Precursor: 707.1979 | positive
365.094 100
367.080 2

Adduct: [2M+Na]+
Formula: C18H18N2O3S
Rdbe: 11
Instrument: Bruker timsTOF Pro 2
Collision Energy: 20 eV
Ccs: 266.3
